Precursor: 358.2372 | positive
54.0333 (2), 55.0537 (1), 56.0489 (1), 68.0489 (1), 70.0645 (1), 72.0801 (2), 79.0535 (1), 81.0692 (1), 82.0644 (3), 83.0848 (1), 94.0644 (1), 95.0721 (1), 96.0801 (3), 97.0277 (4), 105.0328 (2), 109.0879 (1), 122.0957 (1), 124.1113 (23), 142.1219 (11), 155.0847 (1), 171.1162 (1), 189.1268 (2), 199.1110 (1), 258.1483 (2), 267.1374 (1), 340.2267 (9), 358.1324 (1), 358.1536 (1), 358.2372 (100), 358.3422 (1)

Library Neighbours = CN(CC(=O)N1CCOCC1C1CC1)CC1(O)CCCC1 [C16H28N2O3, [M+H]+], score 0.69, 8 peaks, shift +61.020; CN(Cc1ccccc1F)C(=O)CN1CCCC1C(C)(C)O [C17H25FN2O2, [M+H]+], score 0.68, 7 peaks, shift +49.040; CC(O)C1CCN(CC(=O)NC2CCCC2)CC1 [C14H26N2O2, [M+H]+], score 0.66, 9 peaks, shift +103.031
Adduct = [M+H]+
Neutral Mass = 357.2304
Formula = C22H31NO3
Fragments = 340.2267 C22H30NO2+; 142.1219 C8H16NO+; 124.1113 C8H14N+; 97.0277 C5H5O2+
Neutral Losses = H2O (water) to 340.2267
Groups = ester; alcohol; tertiary amine; benzene ring; alkyne
Smiles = CCN(CC)CC#CCOC(=O)C(O)(c1ccccc1)C1CCCCC1
Name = oxybutynin
Instrument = Orbitrap ID-X
Collision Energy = 20% (normalized)
